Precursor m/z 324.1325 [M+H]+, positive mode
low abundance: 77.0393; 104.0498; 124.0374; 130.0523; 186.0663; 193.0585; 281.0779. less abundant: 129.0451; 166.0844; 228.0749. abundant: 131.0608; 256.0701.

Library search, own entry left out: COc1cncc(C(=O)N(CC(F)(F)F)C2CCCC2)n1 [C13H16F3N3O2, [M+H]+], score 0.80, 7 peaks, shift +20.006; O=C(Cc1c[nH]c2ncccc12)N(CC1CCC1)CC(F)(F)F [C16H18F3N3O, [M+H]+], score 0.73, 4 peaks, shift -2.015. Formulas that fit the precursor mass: C8H18ClF4N7 (+1.2 ppm), C16H16F3N3O (+2.1 ppm), C8H20F3N5O3S (+4.1 ppm), C9H13F4N9 (+6.9 ppm), C11H17N9OS (-7.6 ppm); 42 CHNOPSFCl formulas within 10 ppm. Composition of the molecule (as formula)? C16H16F3N3O. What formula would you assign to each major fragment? 256.0701 C11H9F3N3O+; 228.0749 C10H9F3N3+; 131.0608 C8H7N2+. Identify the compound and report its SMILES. CC(C1CC1)N(CC(F)(F)F)C(=O)c1cnc2ccccc2n1. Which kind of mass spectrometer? Bruker timsTOF Pro 2. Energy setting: 40 eV. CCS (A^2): 170.3.
